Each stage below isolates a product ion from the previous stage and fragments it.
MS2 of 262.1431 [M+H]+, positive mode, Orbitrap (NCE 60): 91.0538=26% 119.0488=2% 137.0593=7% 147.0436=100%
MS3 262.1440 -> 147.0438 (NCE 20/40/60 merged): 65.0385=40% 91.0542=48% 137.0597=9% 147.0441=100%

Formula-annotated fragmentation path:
C15H20NO3+ -(C6H13NO)-> C9H7O2+
formula	C15H19NO3
smiles	CC1(O)CCCN(C(=O)c2ccc3c(c2)CCO3)C1
